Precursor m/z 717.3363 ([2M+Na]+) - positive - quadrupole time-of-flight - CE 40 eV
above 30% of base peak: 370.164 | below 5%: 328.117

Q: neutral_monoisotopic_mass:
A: 347.1733
Q: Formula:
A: C19H25NO5
Q: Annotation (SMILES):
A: N1(C(=O)Cc2ccc3c(c2)OCO3)CCCC(CC(=O)OC(C)C)C1
